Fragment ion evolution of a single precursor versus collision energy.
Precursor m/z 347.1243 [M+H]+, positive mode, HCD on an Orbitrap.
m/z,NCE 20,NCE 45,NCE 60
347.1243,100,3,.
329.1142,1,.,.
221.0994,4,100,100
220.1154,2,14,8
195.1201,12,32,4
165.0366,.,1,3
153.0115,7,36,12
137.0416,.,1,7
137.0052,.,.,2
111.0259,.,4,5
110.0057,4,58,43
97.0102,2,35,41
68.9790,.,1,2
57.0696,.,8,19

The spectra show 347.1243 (C18H23N2OS2+) as the strongest signal at low energy, with 221.0994 (C13H17OS+) taking its place at high energy.
FRAGMENTS: 221.0994 C13H17OS+, 220.1154 C13H18NS+, 195.1201 C12H19S+, 153.0115 C6H5N2OS+, 110.0057 C5H4NS+, 97.0102 C5H5S+, 57.0696 C4H9+
FORMULA: C18H22N2OS2
SMILES: CC(C)(C)C1CCc2c(C(=O)NN=Cc3cccs3)csc2C1
